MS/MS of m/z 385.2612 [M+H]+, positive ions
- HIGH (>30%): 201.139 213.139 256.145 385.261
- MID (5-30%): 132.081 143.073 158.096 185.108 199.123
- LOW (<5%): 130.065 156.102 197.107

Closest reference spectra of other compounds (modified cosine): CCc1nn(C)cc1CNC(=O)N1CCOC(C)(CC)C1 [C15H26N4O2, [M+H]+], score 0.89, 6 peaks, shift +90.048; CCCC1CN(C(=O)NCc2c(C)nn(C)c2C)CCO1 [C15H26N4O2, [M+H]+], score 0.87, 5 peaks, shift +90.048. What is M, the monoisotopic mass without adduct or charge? 384.2525. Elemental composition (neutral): C22H32N4O2. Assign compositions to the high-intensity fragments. 256.145 C15H18N3O+, 213.139 C14H17N2+, 201.139 C13H17N2+, 199.123 C13H15N2+, 197.107 C13H13N2+, 185.108 C12H13N2+, 156.102 C8H14NO2+. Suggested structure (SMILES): CCc1nn(-c2ccccc2)c(CC)c1CNC(=O)N1CC(C)C(C)(CO)C1. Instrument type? Bruker timsTOF Pro 2. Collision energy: 20/40/60 eV combined. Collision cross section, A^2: 203.3.
